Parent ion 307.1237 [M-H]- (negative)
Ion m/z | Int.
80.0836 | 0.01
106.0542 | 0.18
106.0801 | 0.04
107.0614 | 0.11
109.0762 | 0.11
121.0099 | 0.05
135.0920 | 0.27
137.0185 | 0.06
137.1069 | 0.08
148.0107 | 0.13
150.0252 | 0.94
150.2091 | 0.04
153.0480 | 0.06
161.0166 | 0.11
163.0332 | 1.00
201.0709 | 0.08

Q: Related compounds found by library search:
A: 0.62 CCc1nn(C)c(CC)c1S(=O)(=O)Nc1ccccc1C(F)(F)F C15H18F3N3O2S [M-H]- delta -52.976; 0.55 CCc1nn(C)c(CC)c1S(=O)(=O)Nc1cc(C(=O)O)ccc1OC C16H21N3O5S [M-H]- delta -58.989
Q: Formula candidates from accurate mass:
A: C15H26Cl2O2 (0.0 ppm), C12H14F2N8 (+0.1 ppm), C14H20N4O2S (+0.9 ppm), C11H21FN4O3S (-2.8 ppm), C14H25FO2S2 (+9.7 ppm); 33 CHNOPSFCl formulas within 10 ppm
Q: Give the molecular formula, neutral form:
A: C14H20N4O2S
Q: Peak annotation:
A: 201.0709 C8H13N2O2S-; 153.0480 C7H9N2S-; 137.1069 C8H13N2-; 137.0185 C6H5N2S-; 135.0920 C8H11N2-; 109.0762 C6H9N2-; 107.0614 C6H7N2-; 106.0542 C6H6N2-
Q: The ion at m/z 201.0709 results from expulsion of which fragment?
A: C6H6N2
Q: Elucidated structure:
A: C(C)c1c(S(=O)(=O)Nc2cnccc2C)c(CC)nn1C
Q: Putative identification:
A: 3,5-diethyl-1-methyl-N-(4-methylpyridin-3-yl)-1H-pyrazole-4-sulfonamide
Q: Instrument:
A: Bruker timsTOF Pro 2
Q: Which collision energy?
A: 60 eV
Q: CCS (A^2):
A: 170.4
